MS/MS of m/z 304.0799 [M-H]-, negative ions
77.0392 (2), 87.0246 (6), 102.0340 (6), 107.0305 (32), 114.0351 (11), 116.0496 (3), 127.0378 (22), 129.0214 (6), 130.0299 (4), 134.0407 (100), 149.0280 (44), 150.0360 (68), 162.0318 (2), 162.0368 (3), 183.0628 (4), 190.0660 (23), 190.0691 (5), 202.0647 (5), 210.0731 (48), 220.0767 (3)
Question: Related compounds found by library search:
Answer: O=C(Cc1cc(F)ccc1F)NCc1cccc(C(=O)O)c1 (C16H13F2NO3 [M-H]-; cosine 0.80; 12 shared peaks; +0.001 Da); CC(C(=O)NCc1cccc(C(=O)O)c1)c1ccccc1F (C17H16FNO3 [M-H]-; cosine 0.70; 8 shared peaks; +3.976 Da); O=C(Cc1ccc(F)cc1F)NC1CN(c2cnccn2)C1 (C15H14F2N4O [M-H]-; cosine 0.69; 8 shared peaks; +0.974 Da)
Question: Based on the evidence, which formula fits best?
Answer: C16H13F2NO3
Question: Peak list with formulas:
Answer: 150.0360 C8H5FNO-; 149.0280 C8H4FNO-; 134.0407 C8H5FN-
Question: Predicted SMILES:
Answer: c1cc(CNC(=O)Cc2ccc(F)cc2F)cc(C(=O)O)c1
Question: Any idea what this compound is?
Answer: 3-{[2-(2,4-difluorophenyl)acetamido]methyl}benzoic acid
Question: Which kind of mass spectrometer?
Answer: Bruker timsTOF Pro 2
Question: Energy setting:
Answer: 60 eV
Question: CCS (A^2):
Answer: 168.3
